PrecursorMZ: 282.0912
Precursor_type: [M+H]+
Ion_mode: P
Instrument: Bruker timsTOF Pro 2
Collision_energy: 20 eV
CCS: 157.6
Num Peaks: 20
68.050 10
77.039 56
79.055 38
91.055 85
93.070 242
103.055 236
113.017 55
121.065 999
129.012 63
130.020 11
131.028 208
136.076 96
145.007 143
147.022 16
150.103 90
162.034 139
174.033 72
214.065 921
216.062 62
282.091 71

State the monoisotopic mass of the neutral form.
281.0834
The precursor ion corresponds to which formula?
C12H16N3O3S+
Main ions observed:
214.065 C8H12N3O2S+, 145.007 C4H5N2O2S+, 121.065 C8H9O+, 103.055 C8H7+, 93.070 C7H9+
Which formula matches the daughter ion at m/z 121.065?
C8H9O+
Q: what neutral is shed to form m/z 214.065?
C4H4O
Formula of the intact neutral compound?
C12H15N3O3S
Note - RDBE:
7
Substructures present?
sulfonamide, pyrrolidine, furan, imidazole
Structure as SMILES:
Cn1cnc(S(=O)(=O)N2CCCC2c2ccco2)c1
